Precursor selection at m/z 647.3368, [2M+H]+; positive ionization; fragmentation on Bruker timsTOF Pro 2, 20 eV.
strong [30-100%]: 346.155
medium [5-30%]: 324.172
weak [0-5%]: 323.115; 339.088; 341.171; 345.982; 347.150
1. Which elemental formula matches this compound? C19H21N3O2
2. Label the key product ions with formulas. 324.172 C19H22N3O2+
